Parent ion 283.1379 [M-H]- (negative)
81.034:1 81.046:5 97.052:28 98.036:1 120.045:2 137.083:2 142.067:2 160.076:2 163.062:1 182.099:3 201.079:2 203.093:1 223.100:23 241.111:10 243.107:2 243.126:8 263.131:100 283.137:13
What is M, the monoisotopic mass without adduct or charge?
284.1449
Candidate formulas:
C13H18F2N4O (+1.1 ppm), C15H22ClFN2 (-1.3 ppm), C13H21FN4S (-6.8 ppm), C14H27Cl2F (-7.8 ppm); 19 CHNOPSFCl formulas within 10 ppm
MolecularFormula:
C13H18F2N4O
Neutral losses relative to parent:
FH (hydrogen fluoride) to 263.131
Tentative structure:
O=C(NCc1nncn1C1CC1)C1CCCC(F)(F)C1
What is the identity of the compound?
N-[(4-cyclopropyl-4H-1,2,4-triazol-3-yl)methyl]-3,3-difluorocyclohexane-1-carboxamide
MS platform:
Bruker timsTOF Pro 2
Energy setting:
stepped 20/40/60 eV
Collision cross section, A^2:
166.4
